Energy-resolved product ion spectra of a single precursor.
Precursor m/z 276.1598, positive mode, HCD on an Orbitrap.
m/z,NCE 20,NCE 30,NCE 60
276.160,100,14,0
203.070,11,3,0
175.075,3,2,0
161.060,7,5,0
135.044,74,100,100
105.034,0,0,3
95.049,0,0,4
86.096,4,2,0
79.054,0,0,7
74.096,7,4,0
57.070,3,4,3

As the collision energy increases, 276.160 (C16H22NO3+) gives way to 135.044 (C8H7O2+) as the dominant ion.
{"adduct": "[M+H]+", "fragments": "203.070 C12H11O3+; 135.044 C8H7O2+", "formula": "C16H21NO3", "smiles": "CC(C)CNC(=O)C=CCCc1ccc2c(c1)OCO2", "name": "4,5-Dihydropiperlonguminine", "reported_from": "Piper tuberculatum, Piper swartzianum, among others"}
